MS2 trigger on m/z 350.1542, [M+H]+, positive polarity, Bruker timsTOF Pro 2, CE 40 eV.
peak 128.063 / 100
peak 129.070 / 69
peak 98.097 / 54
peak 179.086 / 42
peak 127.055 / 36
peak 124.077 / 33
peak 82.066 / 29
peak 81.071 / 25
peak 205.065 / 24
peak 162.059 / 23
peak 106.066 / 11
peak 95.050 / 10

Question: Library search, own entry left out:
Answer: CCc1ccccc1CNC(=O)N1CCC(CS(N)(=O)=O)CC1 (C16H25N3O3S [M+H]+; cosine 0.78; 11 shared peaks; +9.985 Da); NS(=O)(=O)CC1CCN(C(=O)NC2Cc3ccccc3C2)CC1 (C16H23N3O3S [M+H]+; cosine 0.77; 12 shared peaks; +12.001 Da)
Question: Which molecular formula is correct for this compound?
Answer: C17H23N3O3S
Question: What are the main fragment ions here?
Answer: 162.059 C6H12NO2S+; 129.070 C10H9+; 128.063 C10H8+; 127.055 C10H7+; 124.077 C7H10NO+; 98.097 C6H12N+; 82.066 C5H8N+; 81.071 C6H9+
Question: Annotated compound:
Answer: N-(1-phenylbut-3-yn-1-yl)-4-(sulfamoylmethyl)piperidine-1-carboxamide
Question: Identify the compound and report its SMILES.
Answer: C#CCC(NC(=O)N1CCC(CS(N)(=O)=O)CC1)c1ccccc1
